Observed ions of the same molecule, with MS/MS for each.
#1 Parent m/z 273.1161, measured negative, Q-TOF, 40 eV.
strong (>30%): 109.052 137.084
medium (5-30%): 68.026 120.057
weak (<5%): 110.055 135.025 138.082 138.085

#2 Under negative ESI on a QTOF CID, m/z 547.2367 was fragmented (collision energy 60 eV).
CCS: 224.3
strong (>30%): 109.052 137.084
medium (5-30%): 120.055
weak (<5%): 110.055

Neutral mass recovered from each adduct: 274.1234 from 273.1161 as [M-H]-; 274.1220 from 547.2367 as [2M-H]-.
1. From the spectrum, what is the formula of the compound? C14H15FN4O
2. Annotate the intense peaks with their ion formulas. from the [M-H]- precursor, 137.084 C6H9N4-, 120.057 C6H6N3-, 109.052 C4H5N4-, 68.026 C2H2N3-
3. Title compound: 2-(4-fluorophenyl)-N-[1-(4H-1,2,4-triazol-3-yl)cyclobutyl]acetamide
4. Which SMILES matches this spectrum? O=C(Cc1ccc(F)cc1)NC1(c2nnc[nH]2)CCC1
